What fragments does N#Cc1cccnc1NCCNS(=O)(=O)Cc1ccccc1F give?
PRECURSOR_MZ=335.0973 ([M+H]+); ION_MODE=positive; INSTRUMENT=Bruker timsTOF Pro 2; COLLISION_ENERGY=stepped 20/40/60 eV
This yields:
strong (>30%): 109.045
medium (5-30%): 83.029 146.072 335.098
weak (<5%): 254.109 271.137
Ion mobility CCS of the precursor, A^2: 172.5
